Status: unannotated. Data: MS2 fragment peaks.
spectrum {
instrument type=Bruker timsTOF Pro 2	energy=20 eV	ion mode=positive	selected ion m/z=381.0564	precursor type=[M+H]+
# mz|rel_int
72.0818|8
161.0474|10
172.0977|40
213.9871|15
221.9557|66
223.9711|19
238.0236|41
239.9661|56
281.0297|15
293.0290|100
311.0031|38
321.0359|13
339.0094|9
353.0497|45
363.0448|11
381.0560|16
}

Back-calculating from [M+H]+, 381.0564 - 1.0073 yields a neutral mass of 380.0491 Da.
Elemental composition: C15H17BrN4O3, +1.9 ppm, RDBE 9.
Fragment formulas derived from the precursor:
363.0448 C15H16BrN4O2+, loss of water (H2O)
339.0094 C12H12BrN4O3+, loss of propene (C3H6)
321.0359 C13H14BrN4O+, loss of acetic acid (C2H4O2)
161.0474 C7H5N4O+, loss of C8H13BrO2
72.0818 C4H10N+, loss of C11H8BrN3O3
The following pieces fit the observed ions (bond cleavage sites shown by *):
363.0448 *C(=O)CCN(C(=O)c1cn(-c2ccccc2Br)nn1)C(C)C
339.0094 *N(CCC(=O)O)C(=O)c1cn(-c2ccccc2Br)nn1
321.0359 *CN(C(=O)c1cn(-c2ccccc2Br)nn1)C(C)C
72.0818 *CN(*)C(C)C
Compound: 3-{1-[1-(2-bromophenyl)-1H-1,2,3-triazol-4-yl]-N-(propan-2-yl)formamido}propanoic acid. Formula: C15H17BrN4O3. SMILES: CC(C)N(CCC(=O)O)C(=O)c1cn(-c2ccccc2Br)nn1.
